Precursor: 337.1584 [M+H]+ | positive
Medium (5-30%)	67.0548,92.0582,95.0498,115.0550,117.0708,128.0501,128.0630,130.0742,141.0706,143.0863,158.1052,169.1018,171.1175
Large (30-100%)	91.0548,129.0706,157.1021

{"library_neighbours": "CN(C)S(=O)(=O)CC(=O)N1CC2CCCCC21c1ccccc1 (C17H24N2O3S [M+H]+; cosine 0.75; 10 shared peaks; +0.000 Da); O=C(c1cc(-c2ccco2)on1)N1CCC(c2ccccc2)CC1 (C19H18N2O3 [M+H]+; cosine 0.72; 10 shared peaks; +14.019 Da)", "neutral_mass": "336.1508", "candidate_formulas": "C10H24N8OS2 (-1.0 ppm), C17H24N2O3S (+1.1 ppm), C18H17FN6 (+3.7 ppm), C19H22F2O3 (-7.7 ppm), C14H28N2O3S2 (-9.0 ppm); 49 CHNOPSFCl formulas within 10 ppm", "formula": "C17H24N2O3S", "fragments": "157.1021 C12H13+; 143.0863 C11H11+; 129.0706 C10H9+; 95.0498 C6H7O+; 91.0548 C7H7+", "rdbe": "7", "smiles": "CS(=O)(=O)CCNC(=O)N1CC(c2ccccc2)C2(CCC2)C1", "instrument": "Bruker timsTOF Pro 2", "collision_energy": "40 eV", "ccs": "180.6"}
